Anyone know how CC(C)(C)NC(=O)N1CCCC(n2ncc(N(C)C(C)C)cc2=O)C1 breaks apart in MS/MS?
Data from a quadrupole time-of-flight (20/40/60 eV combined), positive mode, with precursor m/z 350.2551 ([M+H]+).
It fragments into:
strong (>30%): 84.0811 168.1138 251.1875
medium (5-30%): 126.0667 277.1661
weak (<5%): 235.1196 350.2554
Collision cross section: 192.2
